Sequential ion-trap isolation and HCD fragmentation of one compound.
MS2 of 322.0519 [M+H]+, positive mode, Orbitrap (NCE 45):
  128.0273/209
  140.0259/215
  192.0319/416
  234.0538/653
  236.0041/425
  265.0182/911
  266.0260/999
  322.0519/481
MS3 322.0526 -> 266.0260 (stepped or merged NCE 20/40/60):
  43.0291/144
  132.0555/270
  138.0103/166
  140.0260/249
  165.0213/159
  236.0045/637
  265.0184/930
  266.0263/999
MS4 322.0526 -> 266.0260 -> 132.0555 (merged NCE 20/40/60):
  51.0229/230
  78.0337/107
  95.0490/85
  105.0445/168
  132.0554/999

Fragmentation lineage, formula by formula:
C13H13ClN5OS+ -(C3H4O)-> C10H9ClN5S+
Elemental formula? C13H12ClN5OS. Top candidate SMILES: CC(=O)CSc1nnc2n1N=CN(c1cccc(Cl)c1)C2.
